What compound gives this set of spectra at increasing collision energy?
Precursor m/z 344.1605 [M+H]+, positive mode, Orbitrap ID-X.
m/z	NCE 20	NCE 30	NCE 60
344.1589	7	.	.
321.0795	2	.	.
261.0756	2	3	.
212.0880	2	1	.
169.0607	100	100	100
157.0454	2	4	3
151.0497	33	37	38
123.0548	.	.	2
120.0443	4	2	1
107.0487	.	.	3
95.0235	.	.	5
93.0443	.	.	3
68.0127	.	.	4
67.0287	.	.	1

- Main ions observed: 151.0497 C7H7N2O2+
- Neutral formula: C18H21N3O4
- Give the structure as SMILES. CCCCOC(=O)c1ccc(NC(=O)c2cc3n(n2)CCCO3)cc1
